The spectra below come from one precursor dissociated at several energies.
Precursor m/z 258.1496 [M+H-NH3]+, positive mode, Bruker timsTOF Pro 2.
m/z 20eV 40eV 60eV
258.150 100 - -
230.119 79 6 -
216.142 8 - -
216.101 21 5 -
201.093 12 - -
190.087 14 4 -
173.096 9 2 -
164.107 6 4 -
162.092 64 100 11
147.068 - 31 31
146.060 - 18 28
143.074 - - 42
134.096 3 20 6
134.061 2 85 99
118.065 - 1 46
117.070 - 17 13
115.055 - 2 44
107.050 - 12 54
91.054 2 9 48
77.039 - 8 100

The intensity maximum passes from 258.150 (C16H20NO2+) at low energy to 77.039 (C6H5+) at high energy.
What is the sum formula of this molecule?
C16H22N2O2
Write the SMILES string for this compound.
CC1CN(C(=O)CC2(N)CCC2)c2ccc(C)cc2O1
